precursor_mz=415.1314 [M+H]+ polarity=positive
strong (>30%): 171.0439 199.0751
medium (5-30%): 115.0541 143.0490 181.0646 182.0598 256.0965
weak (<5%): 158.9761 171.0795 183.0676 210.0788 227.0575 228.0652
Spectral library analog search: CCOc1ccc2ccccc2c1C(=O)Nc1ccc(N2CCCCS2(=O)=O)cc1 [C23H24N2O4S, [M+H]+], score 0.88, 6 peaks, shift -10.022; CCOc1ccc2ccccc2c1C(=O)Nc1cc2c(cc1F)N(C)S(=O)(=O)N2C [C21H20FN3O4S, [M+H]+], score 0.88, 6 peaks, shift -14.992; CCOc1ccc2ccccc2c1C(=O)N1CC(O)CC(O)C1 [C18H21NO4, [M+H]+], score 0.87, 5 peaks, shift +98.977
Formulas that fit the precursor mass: C9H22F4N8O2S2 (-0.5 ppm), C21H22N2O5S (-2.0 ppm), C14H27N2O8PS (+3.7 ppm), C17H23F5N2S2 (+4.4 ppm); 108 CHNOPSFCl formulas within 5 ppm
MolecularFormula: C21H22N2O5S
What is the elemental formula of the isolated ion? C21H23N2O5S+
Assign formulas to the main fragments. 256.0965 C15H14NO3+; 199.0751 C13H11O2+; 171.0439 C11H7O2+
Substructures: carboxylic acid; amide; lactam; thioether; benzene ring
Tentative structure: S1C2C(NC(=O)c3c(OCC)ccc4ccccc34)C(=O)N2C(C(=O)O)C1(C)C
Identified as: nafcillin
Instrument: Orbitrap ID-X
Collision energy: stepped or merged NCE 15/20/30/60
